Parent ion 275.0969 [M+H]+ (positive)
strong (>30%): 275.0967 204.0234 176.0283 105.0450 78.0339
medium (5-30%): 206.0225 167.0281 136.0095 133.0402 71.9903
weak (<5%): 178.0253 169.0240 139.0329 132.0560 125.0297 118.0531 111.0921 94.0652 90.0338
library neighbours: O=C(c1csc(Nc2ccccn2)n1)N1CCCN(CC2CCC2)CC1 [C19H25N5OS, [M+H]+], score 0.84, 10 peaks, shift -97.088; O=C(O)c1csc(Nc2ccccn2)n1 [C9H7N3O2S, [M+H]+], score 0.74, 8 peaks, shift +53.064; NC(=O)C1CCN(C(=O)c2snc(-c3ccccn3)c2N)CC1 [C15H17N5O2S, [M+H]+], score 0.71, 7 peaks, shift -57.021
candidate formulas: C10H15FN4O2S (-1.3 ppm), C13H20ClO2P (+2.5 ppm), C13H14N4OS (+2.9 ppm), C7H17Cl2FN6 (+7.5 ppm); 32 CHNOPSFCl formulas within 10 ppm
formula: C13H14N4OS
neutral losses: C4H9N (pyrrolidine) to 204.0234
smiles: O=C(c1csc(Nc2ccccn2)n1)N1CCCC1
instrument: Bruker timsTOF Pro 2
collision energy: 20/40/60 eV combined
ccs: 158.4
